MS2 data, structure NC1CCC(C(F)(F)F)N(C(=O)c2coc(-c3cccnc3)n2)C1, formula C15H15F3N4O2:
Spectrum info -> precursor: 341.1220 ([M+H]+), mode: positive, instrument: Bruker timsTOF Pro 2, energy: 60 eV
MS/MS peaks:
strong (>30%): 117.046
medium (5-30%): 90.035 145.041 173.035
CCS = 173.8
